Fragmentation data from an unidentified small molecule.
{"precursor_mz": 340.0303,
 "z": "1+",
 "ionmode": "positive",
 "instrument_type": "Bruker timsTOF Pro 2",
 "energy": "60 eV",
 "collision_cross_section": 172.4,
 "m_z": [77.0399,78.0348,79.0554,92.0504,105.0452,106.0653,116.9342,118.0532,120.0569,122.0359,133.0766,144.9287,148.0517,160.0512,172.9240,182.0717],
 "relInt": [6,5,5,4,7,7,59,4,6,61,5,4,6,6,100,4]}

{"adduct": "[M+H]+", "neutral_mass": "339.0219", "precursor_ion": "C13H15BrN3O3+", "fragments": "172.9240 C5H2BrO2+; 160.0512 C8H6N3O+; 148.0517 C7H6N3O+; 122.0359 C5H4N3O+; 120.0569 C6H6N3+; 116.9342 C3H2Br+; 106.0653 C7H8N+; 105.0452 C6H5N2+", "formula": "C13H14BrN3O3", "rdbe": "8", "groups": "amide, furan, pyrazole, aryl bromide", "smiles": "O=C(Nc1cc(C2CCCOC2)[nH]n1)c1ccc(Br)o1"}
